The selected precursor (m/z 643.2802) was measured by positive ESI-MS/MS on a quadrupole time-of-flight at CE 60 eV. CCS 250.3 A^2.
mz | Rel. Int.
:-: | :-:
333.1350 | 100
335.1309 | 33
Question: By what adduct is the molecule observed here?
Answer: [2M+Na]+
Question: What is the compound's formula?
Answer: C16H23ClN2O2
